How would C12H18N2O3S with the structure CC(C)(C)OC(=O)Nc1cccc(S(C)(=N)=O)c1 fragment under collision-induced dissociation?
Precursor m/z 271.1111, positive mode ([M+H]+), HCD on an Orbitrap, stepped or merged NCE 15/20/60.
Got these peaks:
62.006 <0.03> = CH4NS+,
63.014 <0.07>,
65.038 <0.05> = C5H5+,
80.049 <0.03> = C5H6N+,
92.049 <0.11> = C6H6N+,
108.044 <0.02> = C6H6NO+,
108.068 <0.03>,
109.052 <0.22> = C6H7NO+,
110.060 <0.08> = C6H8NO+,
171.059 <0.23> = C7H11N2OS+,
197.038 <0.10> = C8H9N2O2S+,
215.048 <1.00> = C8H11N2O3S+,
271.111 <0.17> = C12H19N2O3S+
